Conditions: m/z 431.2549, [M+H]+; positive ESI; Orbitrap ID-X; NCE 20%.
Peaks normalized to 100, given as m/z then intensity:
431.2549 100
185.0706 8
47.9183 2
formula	C25H30N6O
fragments	185.0706 C11H9N2O+
smiles	Cc1c(C(=O)N2CC3CN(c4ccc(C(C)(C)C)nn4)CC3C2)cnn1-c1ccccc1
